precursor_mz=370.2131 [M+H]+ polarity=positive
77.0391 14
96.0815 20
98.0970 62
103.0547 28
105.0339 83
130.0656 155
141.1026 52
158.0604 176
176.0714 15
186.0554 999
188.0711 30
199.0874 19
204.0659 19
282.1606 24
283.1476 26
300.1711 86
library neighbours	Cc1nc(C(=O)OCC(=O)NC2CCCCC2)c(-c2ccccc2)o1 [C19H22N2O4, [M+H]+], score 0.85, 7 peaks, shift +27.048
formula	C21H27N3O3
smiles	c1ccccc1-c1oc(C)nc1C(=O)N1CCCC(CNC(=O)C(C)C)C1
instrument	Bruker timsTOF Pro 2
collision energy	40 eV
ccs	190.1
